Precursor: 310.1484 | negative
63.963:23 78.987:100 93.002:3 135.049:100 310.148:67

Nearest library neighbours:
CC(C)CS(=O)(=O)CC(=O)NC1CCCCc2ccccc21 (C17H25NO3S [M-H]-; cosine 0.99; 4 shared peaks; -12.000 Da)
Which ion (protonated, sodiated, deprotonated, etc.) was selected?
[M-H]-
Neutral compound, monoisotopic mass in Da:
311.1555
Give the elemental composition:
C16H25NO3S
Major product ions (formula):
135.049 C5H11O2S-, 78.987 CH3O2S-, 63.963 O2S-
Enter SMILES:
Cc1cccc(C(C)(C)NC(=O)CS(=O)(=O)CC(C)C)c1
Instrument:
Bruker timsTOF Pro 2
Energy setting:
20/40/60 eV combined
Collision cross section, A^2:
177.7
